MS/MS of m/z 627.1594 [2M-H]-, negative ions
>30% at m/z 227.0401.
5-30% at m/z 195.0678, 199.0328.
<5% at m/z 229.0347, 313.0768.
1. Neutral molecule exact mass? 314.0837
2. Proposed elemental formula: C15H14N4O2S
3. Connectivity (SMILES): CC(CSc1ccc2nnc(-c3ccccc3)n2n1)C(=O)O
4. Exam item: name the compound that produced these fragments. 2-methyl-3-({3-phenyl-[1,2,4]triazolo[4,3-b]pyridazin-6-yl}sulfanyl)propanoic acid
5. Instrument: Bruker timsTOF Pro 2
6. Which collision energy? 20/40/60 eV combined
7. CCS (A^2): 229.0
